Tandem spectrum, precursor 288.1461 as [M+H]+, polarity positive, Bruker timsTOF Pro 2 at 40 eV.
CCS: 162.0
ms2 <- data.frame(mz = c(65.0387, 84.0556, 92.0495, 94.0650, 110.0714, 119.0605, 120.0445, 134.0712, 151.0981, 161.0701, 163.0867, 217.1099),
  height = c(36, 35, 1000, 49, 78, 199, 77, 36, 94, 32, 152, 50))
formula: C14H17N5O2
groups: amide, pyridine, morpholine
smiles: Cc1cccc(C(=O)N2CCOC(c3nc(C)n[nH]3)C2)n1
